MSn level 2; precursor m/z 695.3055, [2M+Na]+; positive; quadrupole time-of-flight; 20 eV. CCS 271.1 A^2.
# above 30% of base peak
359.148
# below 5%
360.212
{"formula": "C19H20N4O2", "precursor_ion": "C38H40N8NaO4+", "fragments": "359.148 C19H20N4NaO2+", "rdbe": "12"}
